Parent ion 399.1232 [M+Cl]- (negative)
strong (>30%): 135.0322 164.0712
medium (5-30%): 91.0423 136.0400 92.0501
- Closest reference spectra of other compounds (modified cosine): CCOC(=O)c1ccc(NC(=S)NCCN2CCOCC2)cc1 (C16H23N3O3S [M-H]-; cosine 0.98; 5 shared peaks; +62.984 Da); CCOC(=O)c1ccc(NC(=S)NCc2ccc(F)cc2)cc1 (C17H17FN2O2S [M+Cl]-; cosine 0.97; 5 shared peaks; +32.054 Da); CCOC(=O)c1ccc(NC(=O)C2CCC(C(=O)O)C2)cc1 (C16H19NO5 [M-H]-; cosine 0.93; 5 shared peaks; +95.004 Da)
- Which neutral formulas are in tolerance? C20H20N4O3 (+0.7 ppm), C10H26F2N6O2S2 (+3.1 ppm), C10H21FN10O2S (-4.3 ppm); 43 CHNOPSFCl formulas within 5 ppm
- what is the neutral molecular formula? C20H20N4O3
- Key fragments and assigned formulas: 164.0712 C9H10NO2-; 136.0400 C7H6NO2-; 92.0501 C6H6N-; 91.0423 C6H5N-
- Detected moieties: ester, urea, benzene ring, pyrazole
- Can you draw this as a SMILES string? CCOC(=O)c1ccc(NC(=O)NCc2ccc(-n3cccn3)cc2)cc1
- MS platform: Orbitrap ID-X
- Energy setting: NCE 60%
